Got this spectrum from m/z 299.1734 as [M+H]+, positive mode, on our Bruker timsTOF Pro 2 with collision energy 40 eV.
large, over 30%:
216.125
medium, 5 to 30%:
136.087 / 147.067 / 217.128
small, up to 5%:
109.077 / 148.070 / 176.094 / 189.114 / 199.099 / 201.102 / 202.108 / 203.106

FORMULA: C14H18N8
SMILES: Cc1nc(N2CCCC2c2nncn2C)c2cnn(C)c2n1
